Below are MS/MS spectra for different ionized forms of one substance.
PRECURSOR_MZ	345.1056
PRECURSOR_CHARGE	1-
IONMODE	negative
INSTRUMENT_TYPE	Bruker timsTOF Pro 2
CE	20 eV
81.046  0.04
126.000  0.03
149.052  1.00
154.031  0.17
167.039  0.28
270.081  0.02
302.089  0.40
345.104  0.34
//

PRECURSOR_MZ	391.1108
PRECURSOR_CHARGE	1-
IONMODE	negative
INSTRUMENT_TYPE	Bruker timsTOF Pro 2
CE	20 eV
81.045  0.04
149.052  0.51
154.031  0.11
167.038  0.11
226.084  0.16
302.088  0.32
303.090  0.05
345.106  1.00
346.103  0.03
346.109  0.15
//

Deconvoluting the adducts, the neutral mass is 346.1129 from 345.1056 as [M-H]-, 346.1126 from 391.1108 as [M+HCOO]-.
FORMULA: C14H15FN8S
FRAGMENTS: from the [M+HCOO]- precursor, 345.106 C14H14FN8S-
SMILES: Cc1ccc(F)c(-n2nnnc2CSc2nnc(N)n2C2CC2)c1
